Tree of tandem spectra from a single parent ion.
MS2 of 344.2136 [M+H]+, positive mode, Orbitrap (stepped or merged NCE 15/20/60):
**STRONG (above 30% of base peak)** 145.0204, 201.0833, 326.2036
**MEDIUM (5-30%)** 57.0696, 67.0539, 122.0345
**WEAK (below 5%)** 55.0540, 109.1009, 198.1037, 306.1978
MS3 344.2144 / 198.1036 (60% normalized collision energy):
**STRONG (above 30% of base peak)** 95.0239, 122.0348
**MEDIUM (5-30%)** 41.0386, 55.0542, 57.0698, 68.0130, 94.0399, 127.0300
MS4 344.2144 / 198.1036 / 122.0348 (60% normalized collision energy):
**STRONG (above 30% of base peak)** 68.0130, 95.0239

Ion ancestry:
C17H28F2N3O2+, minus C8H15FO gives C9H13FN3O+
{"formula": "C17H27F2N3O2", "smiles": "CC(C)Cn1ncc(C(=O)NCC2(O)CCCCCC2)c1C(F)F"}
